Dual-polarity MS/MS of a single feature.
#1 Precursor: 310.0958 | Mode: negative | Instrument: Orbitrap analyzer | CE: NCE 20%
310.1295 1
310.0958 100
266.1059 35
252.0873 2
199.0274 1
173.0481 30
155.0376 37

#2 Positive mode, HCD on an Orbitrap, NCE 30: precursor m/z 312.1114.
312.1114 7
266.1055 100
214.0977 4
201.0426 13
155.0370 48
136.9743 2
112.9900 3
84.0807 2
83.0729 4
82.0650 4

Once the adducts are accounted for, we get 311.1031 from 310.0958 as [M-H]-; 311.1041 from 312.1114 as [M+H]+.
- Elemental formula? C14H18ClN3O3
- Assign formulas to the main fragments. from the [M+H]+ precursor, 266.1055 C13H17ClN3O+; 214.0977 C12H12N3O+; 155.0370 C7H8ClN2+; 83.0729 C5H9N+; 82.0650 C5H8N+
- Write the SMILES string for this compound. Clc1cnc(C(C)C)nc1C(=O)N1CCC(C)(C(=O)O)C1
